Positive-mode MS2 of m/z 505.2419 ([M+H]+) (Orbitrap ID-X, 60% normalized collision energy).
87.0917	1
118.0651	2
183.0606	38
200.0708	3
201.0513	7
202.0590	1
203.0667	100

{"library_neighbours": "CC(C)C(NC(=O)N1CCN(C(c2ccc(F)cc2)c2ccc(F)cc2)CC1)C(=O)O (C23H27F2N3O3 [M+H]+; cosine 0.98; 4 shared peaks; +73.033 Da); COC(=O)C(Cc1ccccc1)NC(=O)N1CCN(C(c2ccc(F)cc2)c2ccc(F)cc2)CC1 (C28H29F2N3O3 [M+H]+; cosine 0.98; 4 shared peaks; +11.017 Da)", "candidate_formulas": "C29H30F2N4O2 (+1.9 ppm), C21H34F6N4OS (-2.2 ppm), C26H37ClN4O2S (+4.1 ppm), C22H42ClFO7S (+4.4 ppm); 131 CHNOPSFCl formulas within 5 ppm", "formula": "C29H30F2N4O2", "class": "Diphenylmethanes", "smiles": "NC(CC(=O)N1CCN(C(c2ccc(F)cc2)c2ccc(F)cc2)CC1)C(=O)N1Cc2ccccc2C1", "name": "1G244"}
